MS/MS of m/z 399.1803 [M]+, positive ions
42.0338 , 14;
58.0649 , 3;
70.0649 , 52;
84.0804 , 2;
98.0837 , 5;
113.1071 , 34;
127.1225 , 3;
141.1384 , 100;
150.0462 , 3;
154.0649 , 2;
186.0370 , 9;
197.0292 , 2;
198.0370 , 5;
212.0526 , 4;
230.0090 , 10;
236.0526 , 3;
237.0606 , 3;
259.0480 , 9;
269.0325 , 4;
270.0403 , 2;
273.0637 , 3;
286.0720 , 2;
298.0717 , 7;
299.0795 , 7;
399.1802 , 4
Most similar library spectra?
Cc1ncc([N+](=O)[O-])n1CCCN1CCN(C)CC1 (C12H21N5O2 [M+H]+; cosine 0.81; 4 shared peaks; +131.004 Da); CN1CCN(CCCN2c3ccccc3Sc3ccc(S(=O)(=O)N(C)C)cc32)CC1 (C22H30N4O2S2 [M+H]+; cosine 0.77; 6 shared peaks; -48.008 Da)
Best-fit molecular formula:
C22H29N3S2
Assign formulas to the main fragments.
141.1384 C8H17N2+, 113.1071 C6H13N2+, 70.0649 C4H8N+
Chemical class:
Benzothiazines / Phenothiazines
What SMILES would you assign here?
CCSc1ccc2c(c1)N(CCCN1CCN(C)CC1)c1ccccc1S2
So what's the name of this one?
thiethylperazine
Which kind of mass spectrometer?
Orbitrap ID-X, MSn scans merged into one pseudo-MS2
CE:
merged NCE 20/30/40/60
